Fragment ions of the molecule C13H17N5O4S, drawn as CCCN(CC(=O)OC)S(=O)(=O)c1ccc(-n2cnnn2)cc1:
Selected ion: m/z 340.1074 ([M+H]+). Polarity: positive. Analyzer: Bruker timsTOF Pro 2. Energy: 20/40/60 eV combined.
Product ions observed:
# ProductMz;Intensity
76.031;5
90.034;29
93.996;5
94.980;2
105.045;2
117.045;100
124.007;8
130.087;4
132.102;2
133.040;13
135.055;2
139.993;3
145.051;17
146.059;44
166.054;3
181.007;45
211.066;5
297.091;10
340.108;70
